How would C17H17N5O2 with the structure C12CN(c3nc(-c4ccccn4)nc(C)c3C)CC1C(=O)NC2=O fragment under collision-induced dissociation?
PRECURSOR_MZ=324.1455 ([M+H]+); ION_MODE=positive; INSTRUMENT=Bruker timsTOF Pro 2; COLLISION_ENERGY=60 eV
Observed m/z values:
high: 78.0349	105.0455	143.0612	213.1143
mid: 80.0504	92.0502	108.0815	109.0775	170.0727	171.0801	184.0876	186.1034	199.1056	201.1142	211.0990	225.1144	227.0936	237.1146	251.1298	324.1462
